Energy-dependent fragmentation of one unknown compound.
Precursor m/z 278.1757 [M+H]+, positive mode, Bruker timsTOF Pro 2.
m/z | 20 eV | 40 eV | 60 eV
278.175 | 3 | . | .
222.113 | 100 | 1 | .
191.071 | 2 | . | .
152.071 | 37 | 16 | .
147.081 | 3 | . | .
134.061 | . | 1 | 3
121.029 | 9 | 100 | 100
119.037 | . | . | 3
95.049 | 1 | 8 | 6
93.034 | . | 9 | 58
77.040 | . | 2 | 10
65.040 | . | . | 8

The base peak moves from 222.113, C12H16NO3+, at the lowest energy to 121.029, C7H5O2+, at the highest.
fragments	222.113 C12H16NO3+; 152.071 C8H10NO2+; 121.029 C7H5O2+; 93.034 C6H5O+; 77.040 C6H5+
formula	C16H23NO3
smiles	CNC(=O)c1ccc(OC2CC(OC(C)(C)C)C2)cc1
